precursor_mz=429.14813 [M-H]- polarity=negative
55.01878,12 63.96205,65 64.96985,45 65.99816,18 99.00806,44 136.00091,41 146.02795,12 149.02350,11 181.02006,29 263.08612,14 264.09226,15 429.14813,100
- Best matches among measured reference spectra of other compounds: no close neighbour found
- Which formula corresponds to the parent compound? C22H26N2O5S
- Fragment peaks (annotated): 263.08612 C13H15N2O2S-; 181.02006 C8H7NO2S-; 149.02350 C8H5O3-; 146.02795 C5H8NO2S-; 64.96985 HO2S-; 63.96205 O2S-; 55.01878 C3H3O-
- Top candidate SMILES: COc1ccc(C(=O)N2CCc3cc(S(=O)(=O)NC4CCCC4)ccc32)c(OC)c1
- Instrument: Orbitrap ID-X
- Which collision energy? merged NCE 20/60
